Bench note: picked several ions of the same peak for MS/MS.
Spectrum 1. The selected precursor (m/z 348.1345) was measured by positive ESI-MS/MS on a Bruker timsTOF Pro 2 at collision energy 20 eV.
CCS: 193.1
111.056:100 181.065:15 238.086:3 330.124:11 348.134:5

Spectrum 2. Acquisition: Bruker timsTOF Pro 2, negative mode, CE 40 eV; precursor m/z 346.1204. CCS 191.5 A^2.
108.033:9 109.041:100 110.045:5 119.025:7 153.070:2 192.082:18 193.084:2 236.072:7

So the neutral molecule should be 347.1272 from 348.1345 as [M+H]+, 347.1277 from 346.1204 as [M-H]-.
Formula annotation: C20H17N3O3
Fragment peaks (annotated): from the [M-H]- precursor, 236.072 C15H10NO2-, 192.082 C14H10N-, 119.025 C6H3N2O-, 109.041 C5H5N2O-, 108.033 C5H4N2O-
Compound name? 2-({[1,1'-biphenyl]-4-yl}formamido)-N-(4-hydroxypyridin-3-yl)acetamide
Inferred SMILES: c1nccc(O)c1NC(=O)CNC(=O)c1ccc(-c2ccccc2)cc1
